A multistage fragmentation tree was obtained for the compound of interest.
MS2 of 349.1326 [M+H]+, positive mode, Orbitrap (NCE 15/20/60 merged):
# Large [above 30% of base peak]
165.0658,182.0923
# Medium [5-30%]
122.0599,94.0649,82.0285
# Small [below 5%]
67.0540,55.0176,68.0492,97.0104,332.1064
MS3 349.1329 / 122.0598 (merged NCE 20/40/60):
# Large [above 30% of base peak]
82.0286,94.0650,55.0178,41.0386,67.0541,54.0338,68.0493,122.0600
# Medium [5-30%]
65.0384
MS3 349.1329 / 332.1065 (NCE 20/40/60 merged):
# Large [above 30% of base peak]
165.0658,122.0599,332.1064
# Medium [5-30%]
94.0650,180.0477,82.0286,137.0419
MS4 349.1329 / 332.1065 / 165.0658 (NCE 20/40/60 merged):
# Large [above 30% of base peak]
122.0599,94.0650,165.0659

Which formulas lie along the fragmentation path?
C16H21N4O3S+, minus H3N gives C16H18N3O3S+, minus C8H9NOS gives C8H9N2O2+
Top-ranked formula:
C16H20N4O3S
SMILES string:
CC(Cc1ccsc1)NC(=O)NCc1cn(C2CC2)c(=O)[nH]c1=O
